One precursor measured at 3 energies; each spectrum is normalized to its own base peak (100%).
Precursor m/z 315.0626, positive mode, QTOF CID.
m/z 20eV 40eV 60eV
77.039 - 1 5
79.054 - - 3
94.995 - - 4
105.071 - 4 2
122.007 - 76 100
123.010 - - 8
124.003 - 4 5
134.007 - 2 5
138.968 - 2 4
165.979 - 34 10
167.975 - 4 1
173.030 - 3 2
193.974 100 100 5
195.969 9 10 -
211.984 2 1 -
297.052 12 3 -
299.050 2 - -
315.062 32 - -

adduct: [M+H]+
fragments: 297.052 C16H13N2S2+; 193.974 C8H4NOS2+; 165.979 C7H4NS2+
formula: C16H14N2OS2
smiles: c1c(C)ccc(C)c1NC(=O)c1csc(-c2cccs2)n1
